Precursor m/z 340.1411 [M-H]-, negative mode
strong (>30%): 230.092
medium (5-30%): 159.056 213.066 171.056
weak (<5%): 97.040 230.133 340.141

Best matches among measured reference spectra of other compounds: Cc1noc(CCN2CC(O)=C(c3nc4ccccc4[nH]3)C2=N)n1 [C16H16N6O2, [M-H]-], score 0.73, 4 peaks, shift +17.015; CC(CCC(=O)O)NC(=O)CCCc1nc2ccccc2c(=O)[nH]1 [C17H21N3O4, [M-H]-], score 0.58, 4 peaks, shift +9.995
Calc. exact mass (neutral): 341.1488
Which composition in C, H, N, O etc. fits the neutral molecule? C17H19N5O3
Rings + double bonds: 11
Annotation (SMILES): Cc1noc(CCNC(=O)CCCc2nc(=O)c3ccccc3[nH]2)n1
Instrument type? Orbitrap ID-X
Which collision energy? NCE 30%
